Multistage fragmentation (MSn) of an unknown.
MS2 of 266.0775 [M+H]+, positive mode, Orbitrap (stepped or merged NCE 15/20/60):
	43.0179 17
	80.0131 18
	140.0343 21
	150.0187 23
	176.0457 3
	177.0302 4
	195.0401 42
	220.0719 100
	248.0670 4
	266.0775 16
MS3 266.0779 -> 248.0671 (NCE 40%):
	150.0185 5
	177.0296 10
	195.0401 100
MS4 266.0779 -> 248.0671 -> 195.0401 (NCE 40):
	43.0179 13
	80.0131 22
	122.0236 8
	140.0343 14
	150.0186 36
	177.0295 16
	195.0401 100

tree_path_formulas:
C11H12N3O5+ -(H2O)-> C11H10N3O4+ -(C3H3N)-> C8H7N2O4+
Top-ranked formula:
C11H11N3O5
Structure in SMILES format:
Cc1oc2nc[nH]c(=O)c2c1C(=O)NC(C)C(=O)O
